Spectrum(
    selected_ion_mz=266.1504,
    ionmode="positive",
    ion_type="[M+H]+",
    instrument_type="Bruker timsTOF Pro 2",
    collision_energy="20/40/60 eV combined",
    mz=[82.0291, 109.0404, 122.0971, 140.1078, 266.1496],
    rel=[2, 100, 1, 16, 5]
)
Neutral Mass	265.1426
Formula	C13H19N3O3
Precursor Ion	C13H20N3O3+
Fragments	140.1078 C8H14NO+, 109.0404 C5H5N2O+
Smiles	C1CCC(CCC(=O)O)N(C(=O)c2cnn(C)c2)C1
